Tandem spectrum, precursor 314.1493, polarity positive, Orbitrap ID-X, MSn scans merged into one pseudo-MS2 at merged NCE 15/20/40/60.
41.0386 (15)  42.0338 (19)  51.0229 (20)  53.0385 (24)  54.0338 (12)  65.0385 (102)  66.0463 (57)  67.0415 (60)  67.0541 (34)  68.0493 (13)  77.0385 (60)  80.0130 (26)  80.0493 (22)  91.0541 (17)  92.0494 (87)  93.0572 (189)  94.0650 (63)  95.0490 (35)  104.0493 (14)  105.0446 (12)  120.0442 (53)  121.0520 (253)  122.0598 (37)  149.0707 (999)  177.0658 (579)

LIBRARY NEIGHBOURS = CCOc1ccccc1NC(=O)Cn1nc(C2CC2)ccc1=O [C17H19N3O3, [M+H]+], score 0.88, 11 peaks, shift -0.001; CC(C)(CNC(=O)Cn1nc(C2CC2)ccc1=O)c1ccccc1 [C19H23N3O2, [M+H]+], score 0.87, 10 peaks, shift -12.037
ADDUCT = [M+H]+
FORMULA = C17H19N3O3
DIAGNOSTIC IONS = 77.0385 = phenyl
RDBE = 10
GROUPS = amide, methoxy, benzene ring
SMILES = COc1ccc(NC(=O)Cn2nc(C3CC3)ccc2=O)c(C)c1
